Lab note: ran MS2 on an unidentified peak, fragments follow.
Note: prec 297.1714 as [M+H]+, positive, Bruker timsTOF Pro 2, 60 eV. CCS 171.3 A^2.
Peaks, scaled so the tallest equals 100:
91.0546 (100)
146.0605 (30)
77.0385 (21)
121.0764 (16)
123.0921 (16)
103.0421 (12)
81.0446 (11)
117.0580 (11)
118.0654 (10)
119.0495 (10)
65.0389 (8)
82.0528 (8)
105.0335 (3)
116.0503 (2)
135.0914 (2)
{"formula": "C17H20N4O", "groups": "methoxy, secondary amine, nitrile, benzene ring, imidazole", "smiles": "COc1ccc(CNCC2CCCn3ccnc32)cc1C#N"}
